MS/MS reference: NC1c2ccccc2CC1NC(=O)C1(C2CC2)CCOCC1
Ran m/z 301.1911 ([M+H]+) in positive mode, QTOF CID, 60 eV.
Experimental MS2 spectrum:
Mid (5-30%): 95.0858, 132.0811. High (30-100%): 77.0391, 79.0549, 81.0704, 91.0548, 103.0546, 115.0546.
